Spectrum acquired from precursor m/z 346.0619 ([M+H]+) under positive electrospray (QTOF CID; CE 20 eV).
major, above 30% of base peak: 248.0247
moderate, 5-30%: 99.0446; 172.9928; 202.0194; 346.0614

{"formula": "C15H17Cl2NO4", "smiles": "O=C(O)CN(CCc1ccc(Cl)cc1Cl)C(=O)C1CCOC1"}
